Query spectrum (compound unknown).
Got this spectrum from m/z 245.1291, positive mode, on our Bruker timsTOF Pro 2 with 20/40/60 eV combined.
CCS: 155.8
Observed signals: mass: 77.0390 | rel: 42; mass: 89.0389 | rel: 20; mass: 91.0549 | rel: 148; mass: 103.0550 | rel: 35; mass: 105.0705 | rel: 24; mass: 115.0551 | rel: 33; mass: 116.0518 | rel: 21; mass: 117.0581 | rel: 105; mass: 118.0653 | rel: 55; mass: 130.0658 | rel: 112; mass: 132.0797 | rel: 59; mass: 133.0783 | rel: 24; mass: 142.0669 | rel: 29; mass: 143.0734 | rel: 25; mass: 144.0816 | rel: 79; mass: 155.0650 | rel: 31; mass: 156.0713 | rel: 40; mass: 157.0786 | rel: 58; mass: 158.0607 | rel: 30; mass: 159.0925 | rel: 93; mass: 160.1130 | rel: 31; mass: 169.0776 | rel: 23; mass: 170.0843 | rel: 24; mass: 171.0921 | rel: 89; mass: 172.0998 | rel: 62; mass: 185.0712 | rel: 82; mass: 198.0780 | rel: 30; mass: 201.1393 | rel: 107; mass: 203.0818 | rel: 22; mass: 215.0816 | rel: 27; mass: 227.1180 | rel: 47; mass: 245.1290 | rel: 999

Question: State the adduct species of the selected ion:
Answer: [M+H]+
Question: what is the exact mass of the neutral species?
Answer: 244.1212
Question: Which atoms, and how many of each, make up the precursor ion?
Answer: C14H17N2O2+
Question: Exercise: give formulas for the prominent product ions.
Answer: 201.1393 C13H17N2+, 159.0925 C10H11N2+, 91.0549 C7H7+
Question: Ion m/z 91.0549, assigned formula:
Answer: C7H7+
Question: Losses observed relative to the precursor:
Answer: CO2 (carbon dioxide) to 201.1393
Question: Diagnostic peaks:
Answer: 77.0390 = phenyl
Question: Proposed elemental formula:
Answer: C14H16N2O2
Question: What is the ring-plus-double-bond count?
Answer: 8
Question: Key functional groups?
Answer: carboxylic acid, benzene ring, pyrazole
Question: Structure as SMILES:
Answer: CCCc1c(C(=O)O)cnn1-c1ccc(C)cc1
Question: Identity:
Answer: 1-(4-methylphenyl)-5-propyl-1H-pyrazole-4-carboxylic acid
